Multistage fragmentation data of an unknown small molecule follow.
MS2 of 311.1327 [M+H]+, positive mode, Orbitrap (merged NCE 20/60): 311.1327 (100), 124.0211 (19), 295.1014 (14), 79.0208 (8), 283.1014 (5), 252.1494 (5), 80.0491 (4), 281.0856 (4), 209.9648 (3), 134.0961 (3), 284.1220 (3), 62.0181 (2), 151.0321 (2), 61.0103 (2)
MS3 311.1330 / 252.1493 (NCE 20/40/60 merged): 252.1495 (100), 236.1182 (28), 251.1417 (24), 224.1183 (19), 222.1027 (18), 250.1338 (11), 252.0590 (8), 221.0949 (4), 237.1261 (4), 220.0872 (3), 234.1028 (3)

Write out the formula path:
C17H19N4S+, minus CHNS gives C16H18N3+
What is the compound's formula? C17H18N4S. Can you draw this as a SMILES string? CCc1nc(Nc2nc3ccccc3s2)nc2c1CCCC2.
